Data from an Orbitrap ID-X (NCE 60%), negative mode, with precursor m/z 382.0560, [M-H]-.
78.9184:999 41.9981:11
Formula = C19H18BrN3O
Diagnostic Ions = 78.9184 = bromide
Smiles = CCCC(NC(=O)C(C#N)=Cc1cccc(Br)n1)c1ccccc1
